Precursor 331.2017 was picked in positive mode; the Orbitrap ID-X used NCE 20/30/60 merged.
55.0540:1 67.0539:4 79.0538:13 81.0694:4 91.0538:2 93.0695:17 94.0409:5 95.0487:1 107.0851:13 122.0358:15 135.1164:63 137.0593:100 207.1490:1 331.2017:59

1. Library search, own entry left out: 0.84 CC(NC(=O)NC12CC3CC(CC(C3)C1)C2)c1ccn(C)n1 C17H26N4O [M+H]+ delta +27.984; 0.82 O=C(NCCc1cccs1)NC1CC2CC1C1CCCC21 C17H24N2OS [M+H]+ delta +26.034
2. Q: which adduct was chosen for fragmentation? [M+H]+
3. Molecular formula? C19H26N2O3
4. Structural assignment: COc1ccc(CNC(=O)NC23CC4CC(CC(C4)C2)C3)cc1O
